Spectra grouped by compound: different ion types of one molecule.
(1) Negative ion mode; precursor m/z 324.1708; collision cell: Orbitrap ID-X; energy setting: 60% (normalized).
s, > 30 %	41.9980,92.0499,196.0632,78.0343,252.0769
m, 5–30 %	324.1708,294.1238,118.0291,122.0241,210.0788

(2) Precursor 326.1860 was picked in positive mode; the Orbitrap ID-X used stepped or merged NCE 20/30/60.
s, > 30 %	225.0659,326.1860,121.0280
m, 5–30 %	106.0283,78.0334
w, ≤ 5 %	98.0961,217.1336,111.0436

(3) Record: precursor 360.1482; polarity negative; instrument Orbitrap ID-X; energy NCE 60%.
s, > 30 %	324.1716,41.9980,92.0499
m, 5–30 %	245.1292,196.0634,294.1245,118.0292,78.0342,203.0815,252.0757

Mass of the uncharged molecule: 325.1781 from 324.1708 as [M-H]-, 325.1787 from 326.1860 as [M+H]+, 325.1788 from 360.1482 as [M+Cl]-.
- Formula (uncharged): C19H23N3O2
- Give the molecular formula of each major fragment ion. from the [M+H]+ precursor, 225.0659 C13H9N2O2+, 217.1336 C13H17N2O+, 106.0283 C6H4NO+, 98.0961 C6H12N+, 78.0334 C5H4N+
- Can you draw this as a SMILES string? CCCN(CCC)C(=O)c1ccc(NC(=O)c2ccncc2)cc1
